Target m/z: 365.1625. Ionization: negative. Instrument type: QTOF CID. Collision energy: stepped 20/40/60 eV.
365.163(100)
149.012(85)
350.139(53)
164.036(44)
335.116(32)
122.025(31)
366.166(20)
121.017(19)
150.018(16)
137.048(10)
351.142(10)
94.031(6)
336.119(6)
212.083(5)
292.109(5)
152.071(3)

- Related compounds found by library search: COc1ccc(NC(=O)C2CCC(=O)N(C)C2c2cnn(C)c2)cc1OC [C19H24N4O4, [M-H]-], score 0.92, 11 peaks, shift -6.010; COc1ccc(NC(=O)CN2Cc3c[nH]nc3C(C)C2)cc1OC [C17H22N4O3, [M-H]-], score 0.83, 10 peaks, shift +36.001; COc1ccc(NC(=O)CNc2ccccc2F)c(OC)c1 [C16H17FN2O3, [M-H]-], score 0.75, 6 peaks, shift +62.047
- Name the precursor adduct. [M-H]-
- Candidate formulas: C13H22N10OS (-0.3 ppm), C20H22N4O3 (+1.6 ppm), C17H29ClF2N2S (-2.8 ppm), C13H27N4O6P (+8.1 ppm); 65 CHNOPSFCl formulas within 10 ppm
- Chemical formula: C20H22N4O3
- Mass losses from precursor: CH3 (a methyl radical) to 350.139
- Top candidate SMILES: COc1ccc(NC(=O)CNc2cc(-n3cccn3)ccc2C)cc1OC
